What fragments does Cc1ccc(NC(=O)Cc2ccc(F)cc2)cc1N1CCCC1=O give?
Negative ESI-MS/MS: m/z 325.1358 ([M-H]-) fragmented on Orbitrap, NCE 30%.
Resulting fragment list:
Mz 109.045 Int 100 C7H6F-
Mz 111.025 Int 4
Mz 135.024 Int 9
Mz 153.035 Int 3
Mz 189.102 Int 4 C11H13N2O-
Mz 215.082 Int 7 C12H11N2O2-
Mz 325.135 Int 43 C19H18FN2O2-
